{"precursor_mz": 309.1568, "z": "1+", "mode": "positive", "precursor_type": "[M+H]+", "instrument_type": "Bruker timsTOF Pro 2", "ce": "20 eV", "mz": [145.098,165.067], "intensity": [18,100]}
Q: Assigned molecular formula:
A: C14H20N4O4
Q: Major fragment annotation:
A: 165.067 C8H9N2O2+, 145.098 C6H13N2O2+
Q: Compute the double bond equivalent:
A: 7
Q: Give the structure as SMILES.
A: COc1ccc(NC(=O)NCC(=O)N2CCOCC2)c(C)n1
Q: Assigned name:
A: 3-(6-methoxy-2-methylpyridin-3-yl)-1-[2-(morpholin-4-yl)-2-oxoethyl]urea
